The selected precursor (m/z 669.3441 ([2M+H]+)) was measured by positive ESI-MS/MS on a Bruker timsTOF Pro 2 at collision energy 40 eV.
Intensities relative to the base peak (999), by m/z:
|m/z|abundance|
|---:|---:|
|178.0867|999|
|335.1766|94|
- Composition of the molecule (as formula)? C21H22N2O2
- Can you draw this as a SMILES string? CNC(=O)COc1ccc(CNCc2ccc3ccccc3c2)cc1
